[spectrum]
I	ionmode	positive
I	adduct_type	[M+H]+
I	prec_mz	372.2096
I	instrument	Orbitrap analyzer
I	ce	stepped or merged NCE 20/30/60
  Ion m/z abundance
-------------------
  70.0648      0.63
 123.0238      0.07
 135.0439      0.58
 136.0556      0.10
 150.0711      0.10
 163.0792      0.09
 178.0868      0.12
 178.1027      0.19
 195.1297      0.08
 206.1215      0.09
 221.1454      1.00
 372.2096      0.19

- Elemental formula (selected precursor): C21H27FN3O2+
- Which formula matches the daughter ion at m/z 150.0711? C9H9FN+
- Do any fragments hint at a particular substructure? 135.0439 = methylenedioxybenzyl or methoxybenzoyl
- From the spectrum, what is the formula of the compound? C21H26FN3O2
- In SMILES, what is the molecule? COc1ccccc1C(=O)NC(C)c1cc(F)ccc1N1CCN(C)CC1
